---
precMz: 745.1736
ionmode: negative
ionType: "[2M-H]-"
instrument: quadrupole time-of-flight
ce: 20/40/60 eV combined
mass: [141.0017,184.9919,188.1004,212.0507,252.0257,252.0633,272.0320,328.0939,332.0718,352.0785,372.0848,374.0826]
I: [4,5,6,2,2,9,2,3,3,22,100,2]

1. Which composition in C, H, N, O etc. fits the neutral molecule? C15H17F2N3O4S
2. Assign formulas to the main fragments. 188.1004 C8H12F2N3-, 141.0017 C6H5O2S-
3. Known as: 3-{[3-(difluoromethyl)-1-(2-methylpropyl)-1H-pyrazol-4-yl]sulfamoyl}benzoic acid
4. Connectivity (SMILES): CC(C)Cn1cc(NS(=O)(=O)c2cccc(C(=O)O)c2)c(C(F)F)n1
